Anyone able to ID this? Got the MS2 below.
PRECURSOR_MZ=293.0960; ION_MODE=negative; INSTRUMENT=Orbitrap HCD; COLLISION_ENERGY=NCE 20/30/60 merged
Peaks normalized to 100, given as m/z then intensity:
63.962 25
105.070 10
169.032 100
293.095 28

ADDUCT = [M-H]-
FORMULA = C14H18N2O3S
SMILES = Cc1ccc(S(=O)(=O)Nc2cc(C(C)C)on2)c(C)c1
